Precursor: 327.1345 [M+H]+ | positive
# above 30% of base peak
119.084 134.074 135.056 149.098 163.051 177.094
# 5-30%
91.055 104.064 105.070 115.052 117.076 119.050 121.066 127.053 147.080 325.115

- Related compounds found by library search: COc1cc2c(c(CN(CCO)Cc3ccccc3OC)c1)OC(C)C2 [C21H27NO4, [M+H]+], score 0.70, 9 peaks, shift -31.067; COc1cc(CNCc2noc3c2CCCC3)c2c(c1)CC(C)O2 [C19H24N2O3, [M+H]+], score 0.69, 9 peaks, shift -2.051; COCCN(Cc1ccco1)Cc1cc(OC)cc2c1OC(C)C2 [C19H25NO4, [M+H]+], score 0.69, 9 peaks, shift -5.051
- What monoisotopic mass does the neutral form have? 326.1267
- Formula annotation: C18H18N2O4
- Motif-indicating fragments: 91.055 = benzyl/tropylium
- Count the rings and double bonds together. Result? 11
- Suggested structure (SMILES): c1cc2oc(=O)[nH]c2cc1NCc1cc(OC)cc2c1OC(C)C2
- Instrument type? Bruker timsTOF Pro 2
- CE: 40 eV
- CCS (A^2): 179.9
